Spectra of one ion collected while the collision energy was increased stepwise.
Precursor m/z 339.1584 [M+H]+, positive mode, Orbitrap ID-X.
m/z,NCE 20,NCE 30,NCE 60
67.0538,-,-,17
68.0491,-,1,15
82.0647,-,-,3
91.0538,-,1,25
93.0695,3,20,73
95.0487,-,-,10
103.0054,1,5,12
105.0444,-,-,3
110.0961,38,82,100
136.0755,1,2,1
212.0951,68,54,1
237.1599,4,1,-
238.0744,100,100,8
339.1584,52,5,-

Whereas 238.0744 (C11H13ClN3O+) is the most intense fragment under gentle conditions, 110.0961 (C7H12N+) prevails under harsh ones.
fragments: 238.0744 C11H13ClN3O+, 212.0951 C10H15ClN3+, 110.0961 C7H12N+, 103.0054 C3H4ClN2+, 93.0695 C7H9+, 91.0538 C7H7+, 68.0491 C4H6N+, 67.0538 C5H7+
formula: C16H23ClN4O2
smiles: O=C(NC1CCOCC1)N1C2CCC1CC(n1cc(Cl)cn1)C2
